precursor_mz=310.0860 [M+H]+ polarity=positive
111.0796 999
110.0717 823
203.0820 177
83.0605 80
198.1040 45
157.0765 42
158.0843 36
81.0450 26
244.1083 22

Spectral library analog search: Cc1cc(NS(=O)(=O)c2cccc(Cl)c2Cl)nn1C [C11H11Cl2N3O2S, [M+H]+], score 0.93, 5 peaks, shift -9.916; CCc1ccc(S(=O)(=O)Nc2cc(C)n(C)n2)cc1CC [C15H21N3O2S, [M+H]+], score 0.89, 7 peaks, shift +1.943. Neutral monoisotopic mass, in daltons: 309.0783. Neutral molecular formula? C13H15N3O4S. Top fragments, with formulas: 110.0717 C5H8N3+; 83.0605 C4H7N2+. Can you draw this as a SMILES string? Cc1cc(NS(=O)(=O)c2ccc(CC(=O)O)cc2)nn1C. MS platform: Bruker timsTOF Pro 2. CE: 40 eV. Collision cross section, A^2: 174.2.
